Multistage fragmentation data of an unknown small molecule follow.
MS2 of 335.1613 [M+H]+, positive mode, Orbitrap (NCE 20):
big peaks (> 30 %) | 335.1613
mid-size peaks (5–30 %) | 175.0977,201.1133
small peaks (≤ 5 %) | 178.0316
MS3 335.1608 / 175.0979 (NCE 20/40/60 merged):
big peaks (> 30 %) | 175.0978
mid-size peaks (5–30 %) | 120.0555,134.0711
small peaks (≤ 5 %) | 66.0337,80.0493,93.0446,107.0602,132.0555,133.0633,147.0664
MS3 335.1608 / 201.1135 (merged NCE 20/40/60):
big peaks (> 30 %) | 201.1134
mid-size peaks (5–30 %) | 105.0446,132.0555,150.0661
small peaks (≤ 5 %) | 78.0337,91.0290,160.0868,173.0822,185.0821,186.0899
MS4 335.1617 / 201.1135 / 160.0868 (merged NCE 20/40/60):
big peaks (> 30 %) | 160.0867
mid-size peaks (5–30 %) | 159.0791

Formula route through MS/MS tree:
C18H19N6O+, minus C9H8N2O gives C9H11N4+
C18H19N6O+, minus C7H6N2O gives C11H13N4+, minus C2H3N gives C9H10N3+
- Based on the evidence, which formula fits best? C18H18N6O
- Structure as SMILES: c1cccc2oc(N3CCN(c4nccn5nc(C)cc45)CC3)nc12
